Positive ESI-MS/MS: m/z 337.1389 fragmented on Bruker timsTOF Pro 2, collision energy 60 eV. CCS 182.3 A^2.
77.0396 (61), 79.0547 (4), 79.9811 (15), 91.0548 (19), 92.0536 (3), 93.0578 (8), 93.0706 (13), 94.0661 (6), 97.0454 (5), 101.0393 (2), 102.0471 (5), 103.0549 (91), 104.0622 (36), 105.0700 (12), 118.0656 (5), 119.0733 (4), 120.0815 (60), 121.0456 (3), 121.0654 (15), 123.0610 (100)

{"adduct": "[M+H]+", "candidate_formulas": "C17H21FN2O2S (+2.5 ppm), C12H17ClN10 (-3.0 ppm), C14H22F6S (-9.0 ppm); 65 CHNOPSFCl formulas within 10 ppm", "formula": "C17H21FN2O2S", "groups": "tertiary amine; sulfonamide; benzene ring; aryl fluoride", "smiles": "Cc1ccc(F)cc1CN(C)C(C)c1ccc(S(N)(=O)=O)cc1"}
